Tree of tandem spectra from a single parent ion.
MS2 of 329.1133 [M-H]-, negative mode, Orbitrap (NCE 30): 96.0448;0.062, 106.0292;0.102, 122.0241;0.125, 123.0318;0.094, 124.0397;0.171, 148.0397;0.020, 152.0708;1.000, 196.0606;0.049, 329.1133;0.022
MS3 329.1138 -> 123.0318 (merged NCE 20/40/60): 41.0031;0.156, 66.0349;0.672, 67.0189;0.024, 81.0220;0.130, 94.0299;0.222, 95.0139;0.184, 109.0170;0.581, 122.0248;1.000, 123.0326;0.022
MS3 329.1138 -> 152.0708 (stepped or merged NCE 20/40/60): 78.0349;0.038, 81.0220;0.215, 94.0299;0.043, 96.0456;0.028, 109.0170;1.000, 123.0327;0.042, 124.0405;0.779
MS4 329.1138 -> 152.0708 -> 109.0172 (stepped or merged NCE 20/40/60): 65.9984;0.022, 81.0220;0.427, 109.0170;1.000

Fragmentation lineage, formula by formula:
C17H17N2O5- -(C11H12NO3)-> C6H5NO2-
C17H17N2O5- -(C9H7NO3)-> C8H10NO2- -(C3H7)-> C5H3NO2-
1. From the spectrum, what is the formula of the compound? C17H18N2O5
2. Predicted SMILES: c12ccc(CNC(=O)c3cc(=O)c(OCC)cn3C)cc1OCO2
